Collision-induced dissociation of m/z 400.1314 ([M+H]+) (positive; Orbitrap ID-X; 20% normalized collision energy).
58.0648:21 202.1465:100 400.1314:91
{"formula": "C18H20F3N3O2S", "fragments": "202.1465 C13H18N2+, 58.0648 C3H8N+", "smiles": "Cc1ccc2c(c1)C1CN(C)CCC1N2S(=O)(=O)c1c[nH]c(C(F)(F)F)c1"}
